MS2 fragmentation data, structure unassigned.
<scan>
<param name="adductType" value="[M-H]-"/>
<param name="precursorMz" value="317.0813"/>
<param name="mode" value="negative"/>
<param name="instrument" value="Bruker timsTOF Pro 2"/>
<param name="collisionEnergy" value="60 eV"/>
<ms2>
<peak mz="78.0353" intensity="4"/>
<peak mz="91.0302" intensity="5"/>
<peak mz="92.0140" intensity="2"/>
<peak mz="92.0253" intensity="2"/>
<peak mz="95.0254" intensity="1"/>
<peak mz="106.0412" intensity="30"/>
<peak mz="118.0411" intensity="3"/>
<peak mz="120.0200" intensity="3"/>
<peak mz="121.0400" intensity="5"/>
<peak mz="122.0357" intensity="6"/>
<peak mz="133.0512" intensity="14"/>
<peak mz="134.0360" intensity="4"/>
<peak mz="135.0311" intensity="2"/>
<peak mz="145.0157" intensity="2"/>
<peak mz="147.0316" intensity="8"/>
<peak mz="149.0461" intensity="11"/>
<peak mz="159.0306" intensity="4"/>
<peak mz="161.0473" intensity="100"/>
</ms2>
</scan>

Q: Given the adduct [M-H]-, what is the neutral mass? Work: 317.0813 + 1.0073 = 318.0886 Da.
formula_candidates=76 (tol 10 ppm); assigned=C15H15ClN4O2; error=+0.7 ppm; rdbe=10
Given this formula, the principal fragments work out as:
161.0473 C7H5N4O-, loss of C8H9ClO
149.0461 C6H5N4O-, loss of C9H9ClO
147.0316 C6H3N4O-, loss of C9H11ClO
134.0360 C6H4N3O-, loss of C9H10ClNO
133.0512 C6H5N4-, loss of C9H9ClO2
122.0357 C5H4N3O-, loss of C10H10ClNO
106.0412 C5H4N3-, loss of C10H10ClNO2
Structural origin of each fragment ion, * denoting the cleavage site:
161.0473 *CNc1ncnc2onc(C)c12
149.0461 *Nc1ncnc2onc(C)c12
147.0316 *Nc1ncnc2onc(C)c12
134.0360 *c1ncnc2onc(C)c12
Final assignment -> N-[2-(4-chlorophenyl)-2-methoxyethyl]-3-methyl-[1,2]oxazolo[5,4-d]pyrimidin-4-amine, C15H15ClN4O2, c1(Cl)ccc(C(CNc2ncnc3onc(C)c23)OC)cc1
Configuration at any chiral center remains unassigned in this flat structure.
